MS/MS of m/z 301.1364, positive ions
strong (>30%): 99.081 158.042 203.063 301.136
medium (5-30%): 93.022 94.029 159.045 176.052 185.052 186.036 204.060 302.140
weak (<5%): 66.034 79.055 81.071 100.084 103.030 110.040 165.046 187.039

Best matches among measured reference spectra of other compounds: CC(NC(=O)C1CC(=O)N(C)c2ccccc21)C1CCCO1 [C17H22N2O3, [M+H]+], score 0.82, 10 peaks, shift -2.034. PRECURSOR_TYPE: [M+H]+. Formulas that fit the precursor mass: C11H19F3N2O4 (-1.9 ppm), C14H18F2N2O3 (+1.9 ppm), C11H25ClN2O3S (+5.6 ppm), C10H25N2O4PS (+6.2 ppm), C8H21ClN6O4 (-7.2 ppm); 35 CHNOPSFCl formulas within 10 ppm. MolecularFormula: C14H18F2N2O3. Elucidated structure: CC1(NC(=O)c2cccc(OCC(F)F)n2)CCCOC1. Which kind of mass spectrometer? Bruker timsTOF Pro 2. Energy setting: stepped 20/40/60 eV. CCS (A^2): 162.1.
